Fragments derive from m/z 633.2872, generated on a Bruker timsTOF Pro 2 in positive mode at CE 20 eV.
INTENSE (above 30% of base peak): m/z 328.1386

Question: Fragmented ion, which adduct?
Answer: [2M+Na]+
Question: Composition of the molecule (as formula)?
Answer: C14H19N5O3
Question: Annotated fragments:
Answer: 328.1386 C14H19N5NaO3+
